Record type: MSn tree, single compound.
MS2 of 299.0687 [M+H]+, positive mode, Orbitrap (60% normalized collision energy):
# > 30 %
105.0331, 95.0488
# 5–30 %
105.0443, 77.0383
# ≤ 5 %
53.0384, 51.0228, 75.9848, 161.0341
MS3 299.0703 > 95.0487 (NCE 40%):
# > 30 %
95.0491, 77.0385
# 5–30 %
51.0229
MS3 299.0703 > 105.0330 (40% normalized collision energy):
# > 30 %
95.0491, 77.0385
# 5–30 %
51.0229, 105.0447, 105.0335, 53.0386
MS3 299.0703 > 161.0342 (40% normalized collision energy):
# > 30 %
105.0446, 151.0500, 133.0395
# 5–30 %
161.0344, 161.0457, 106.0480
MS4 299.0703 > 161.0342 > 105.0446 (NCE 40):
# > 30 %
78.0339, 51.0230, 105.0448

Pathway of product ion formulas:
C12H15N2O5S+ -(C5H10N2O4S)-> C7H5O+
What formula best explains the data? C12H14N2O5S
Structural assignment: O=C(O)CNS(=O)(=O)C1CN(C(=O)c2ccccc2)C1
